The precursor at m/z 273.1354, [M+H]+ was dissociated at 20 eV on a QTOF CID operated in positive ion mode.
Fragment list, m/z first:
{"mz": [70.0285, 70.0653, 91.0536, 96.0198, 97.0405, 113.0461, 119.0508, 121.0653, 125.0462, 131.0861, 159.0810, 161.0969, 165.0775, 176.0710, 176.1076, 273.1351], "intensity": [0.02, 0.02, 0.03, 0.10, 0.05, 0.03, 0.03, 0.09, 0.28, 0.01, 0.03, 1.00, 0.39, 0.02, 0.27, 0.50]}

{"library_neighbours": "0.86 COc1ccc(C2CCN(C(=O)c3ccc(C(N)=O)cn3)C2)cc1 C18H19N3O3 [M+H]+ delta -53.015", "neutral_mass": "272.1273", "formula": "C14H16N4O2", "fragments": "176.1076 C11H14NO+, 165.0775 C7H9N4O+, 161.0969 C11H13O+, 125.0462 C4H5N4O+, 121.0653 C8H9O+, 113.0461 C3H5N4O+, 96.0198 C3H2N3O+, 91.0536 C7H7+", "name": "4-[3-(2-methoxyphenyl)pyrrolidine-1-carbonyl]-1H-1,2,3-triazole", "smiles": "COc1ccccc1C1CCN(C(=O)c2c[nH]nn2)C1"}
